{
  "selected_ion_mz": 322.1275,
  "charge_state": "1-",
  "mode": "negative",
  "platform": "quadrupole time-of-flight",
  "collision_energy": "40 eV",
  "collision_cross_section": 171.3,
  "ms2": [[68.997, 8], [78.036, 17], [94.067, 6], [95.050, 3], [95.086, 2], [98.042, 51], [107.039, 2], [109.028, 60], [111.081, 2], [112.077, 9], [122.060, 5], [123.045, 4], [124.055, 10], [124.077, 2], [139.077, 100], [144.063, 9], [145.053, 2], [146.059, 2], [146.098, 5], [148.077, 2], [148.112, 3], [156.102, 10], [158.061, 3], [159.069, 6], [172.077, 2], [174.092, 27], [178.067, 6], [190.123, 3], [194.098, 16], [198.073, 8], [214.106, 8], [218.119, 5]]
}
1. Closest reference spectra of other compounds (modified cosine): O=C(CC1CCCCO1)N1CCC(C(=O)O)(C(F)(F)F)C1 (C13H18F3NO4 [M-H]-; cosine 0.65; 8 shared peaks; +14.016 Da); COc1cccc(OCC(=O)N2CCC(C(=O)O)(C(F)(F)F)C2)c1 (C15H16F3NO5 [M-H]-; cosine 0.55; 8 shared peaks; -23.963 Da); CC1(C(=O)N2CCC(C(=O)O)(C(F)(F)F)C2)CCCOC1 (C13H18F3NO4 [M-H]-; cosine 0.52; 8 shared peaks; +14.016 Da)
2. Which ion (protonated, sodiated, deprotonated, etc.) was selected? [M-H]-
3. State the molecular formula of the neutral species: C14H20F3NO4
4. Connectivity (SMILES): C1(C)C(C)OC(C)C1C(=O)N1CCC(C(=O)O)(C(F)(F)F)C1
